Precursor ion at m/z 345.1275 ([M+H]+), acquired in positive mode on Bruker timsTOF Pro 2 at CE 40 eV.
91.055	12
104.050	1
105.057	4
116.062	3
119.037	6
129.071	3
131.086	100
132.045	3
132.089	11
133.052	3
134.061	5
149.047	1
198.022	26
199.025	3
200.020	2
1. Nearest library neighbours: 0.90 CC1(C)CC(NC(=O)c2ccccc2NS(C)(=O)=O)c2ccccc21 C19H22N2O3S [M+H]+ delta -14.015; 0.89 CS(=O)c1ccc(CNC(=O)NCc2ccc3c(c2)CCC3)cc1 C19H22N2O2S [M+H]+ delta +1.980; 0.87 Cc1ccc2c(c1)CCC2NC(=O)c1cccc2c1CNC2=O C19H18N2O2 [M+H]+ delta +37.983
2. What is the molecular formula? C18H20N2O3S
3. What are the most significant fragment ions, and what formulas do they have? 198.022 C8H8NO3S+, 131.086 C10H11+, 91.055 C7H7+
4. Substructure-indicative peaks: 91.055 = benzyl/tropylium
5. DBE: 10
6. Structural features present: amide, aniline nitrogen, sulfonamide, benzene ring
7. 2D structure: CS(=O)(=O)Nc1ccccc1C(=O)NC1CCCc2ccccc21
8. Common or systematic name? 2-methanesulfonamido-N-(1,2,3,4-tetrahydronaphthalen-1-yl)benzamide
